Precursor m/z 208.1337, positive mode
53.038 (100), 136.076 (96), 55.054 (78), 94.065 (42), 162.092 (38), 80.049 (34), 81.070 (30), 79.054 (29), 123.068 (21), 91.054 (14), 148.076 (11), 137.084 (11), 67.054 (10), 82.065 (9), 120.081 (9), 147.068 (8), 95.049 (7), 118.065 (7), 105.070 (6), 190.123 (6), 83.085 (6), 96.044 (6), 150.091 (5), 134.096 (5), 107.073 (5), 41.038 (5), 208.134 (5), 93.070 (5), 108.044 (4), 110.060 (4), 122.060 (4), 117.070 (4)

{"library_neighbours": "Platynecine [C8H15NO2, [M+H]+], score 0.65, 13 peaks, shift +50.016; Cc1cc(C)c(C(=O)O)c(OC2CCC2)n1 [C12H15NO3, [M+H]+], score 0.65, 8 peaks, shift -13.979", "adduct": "[M+H]+", "candidate_formulas": "C5H17N7S (-0.9 ppm), C12H17NO2 (+2.4 ppm), C9H18FNO3 (-3.1 ppm)", "formula": "C12H17NO2", "class": "Hydropyridines", "name": "Ciclopirox", "smiles": "Cc1cc(C2CCCCC2)n(O)c(=O)c1", "instrument": "Orbitrap ID-X", "collision_energy": "60% (normalized)"}
